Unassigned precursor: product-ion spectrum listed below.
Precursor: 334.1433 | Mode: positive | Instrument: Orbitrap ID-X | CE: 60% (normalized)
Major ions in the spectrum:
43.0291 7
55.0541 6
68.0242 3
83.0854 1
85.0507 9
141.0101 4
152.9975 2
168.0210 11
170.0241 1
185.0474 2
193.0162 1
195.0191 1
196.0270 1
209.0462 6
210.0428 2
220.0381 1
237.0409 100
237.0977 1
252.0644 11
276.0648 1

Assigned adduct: [M+H]+. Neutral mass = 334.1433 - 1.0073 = 333.1360 Da.
Filtering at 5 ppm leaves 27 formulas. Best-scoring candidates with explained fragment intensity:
C13H23N3O5S +0.5 ppm, 83%
C16H20ClN5O +1.2 ppm, 96%
C21H19NO3 -1.4 ppm, 83%
With C16H20ClN5O, the peak at m/z 141.0101 becomes C7H6ClO+; with C21H19NO3 it stays unassigned.
The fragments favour C16H20ClN5O (+1.2 ppm; RDBE 9).
Annotated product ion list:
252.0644 C10H11ClN5O+, loss of C6H10
237.0409 C9H8ClN5O+, loss of C7H13
209.0462 C11H5N4O+, loss of C5H16ClN
141.0101 C7H6ClO+, loss of C9H15N5
55.0541 C4H7+, loss of C12H14ClN5O
Interpreted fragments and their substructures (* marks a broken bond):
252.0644 *Nc1nc(N)nc(-c2cc(Cl)ccc2OC)n1
237.0409 *Nc1nc(N)nc(-c2cc(Cl)ccc2O*)n1
141.0101 *c1cc(Cl)ccc1OC
The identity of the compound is COc1ccc(Cl)cc1-c1nc(N)nc(NC2CCCCC2)n1, formula C16H20ClN5O.
